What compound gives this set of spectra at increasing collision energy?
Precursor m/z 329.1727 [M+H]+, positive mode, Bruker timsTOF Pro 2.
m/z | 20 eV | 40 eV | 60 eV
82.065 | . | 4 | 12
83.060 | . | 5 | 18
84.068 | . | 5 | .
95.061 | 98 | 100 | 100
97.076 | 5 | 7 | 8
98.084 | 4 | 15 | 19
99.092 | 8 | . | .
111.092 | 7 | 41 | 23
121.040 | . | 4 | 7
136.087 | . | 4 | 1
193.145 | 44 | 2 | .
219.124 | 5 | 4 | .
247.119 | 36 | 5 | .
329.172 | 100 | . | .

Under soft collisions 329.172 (C16H21N6O2+) leads; under hard collisions 95.061 (C5H7N2+) leads.
fragments: 247.119 C12H15N4O2+, 193.145 C10H17N4+, 111.092 C6H11N2+, 98.084 C5H10N2+, 95.061 C5H7N2+, 83.060 C4H7N2+, 82.065 C5H8N+
formula: C16H20N6O2
smiles: Cn1ccnc1CN1CCN(Cc2nc(-c3ccco3)no2)CC1
name: 1-{[3-(furan-2-yl)-1,2,4-oxadiazol-5-yl]methyl}-4-[(1-methyl-1H-imidazol-2-yl)methyl]piperazine
